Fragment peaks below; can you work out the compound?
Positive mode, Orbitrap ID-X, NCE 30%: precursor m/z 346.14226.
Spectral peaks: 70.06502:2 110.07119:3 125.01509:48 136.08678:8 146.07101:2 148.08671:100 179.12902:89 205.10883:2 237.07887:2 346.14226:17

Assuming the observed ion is [M+H]+, M is 346.14226 - 1.0073 = 345.1350 Da.
Mass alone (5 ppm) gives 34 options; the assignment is C17H20ClN5O, error -1.9 ppm, RDBE 10.
Fragment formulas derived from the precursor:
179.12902 C9H15N4+, loss of C8H6ClNO
148.08671 C8H10N3+, loss of C9H11ClN2O
136.08678 C7H10N3+, loss of C10H11ClN2O
125.01509 C7H6Cl+, loss of C10H15N5O; chlorobenzyl
110.07119 C5H8N3+, loss of C12H13ClN2O
Parts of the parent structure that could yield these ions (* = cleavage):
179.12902 *N(C)C1CN(c2ccc(C)nn2)C1
148.08671 *C1CN(c2ccc(C)nn2)C1
136.08678 *CN(C*)c1ccc(C)nn1
125.01509 *Cc1ccc(Cl)cc1
Identity: 1-[(4-chlorophenyl)methyl]-3-methyl-3-[1-(6-methylpyridazin-3-yl)azetidin-3-yl]urea, C17H20ClN5O, structure Cc1ccc(N2CC(N(C)C(=O)NCc3ccc(Cl)cc3)C2)nn1.
